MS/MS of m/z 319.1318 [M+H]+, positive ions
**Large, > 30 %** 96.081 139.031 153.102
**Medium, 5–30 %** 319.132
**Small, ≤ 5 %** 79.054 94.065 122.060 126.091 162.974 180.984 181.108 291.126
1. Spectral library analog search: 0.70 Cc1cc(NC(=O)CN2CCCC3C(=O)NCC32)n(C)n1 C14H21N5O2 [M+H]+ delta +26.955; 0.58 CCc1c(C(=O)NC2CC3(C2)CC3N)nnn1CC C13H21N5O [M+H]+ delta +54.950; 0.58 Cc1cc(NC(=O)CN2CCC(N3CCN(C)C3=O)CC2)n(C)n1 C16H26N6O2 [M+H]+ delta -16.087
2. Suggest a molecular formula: C16H19ClN4O
3. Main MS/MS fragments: 139.031 C8H8Cl+, 96.081 C6H10N+, 94.065 C6H8N+
4. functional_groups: amide, benzene ring, aryl chloride
5. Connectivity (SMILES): CC(c1ccc(Cl)cc1)N(C)C(=O)C1CCc2n[nH]nc2C1
6. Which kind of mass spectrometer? Orbitrap ID-X
7. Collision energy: NCE 20
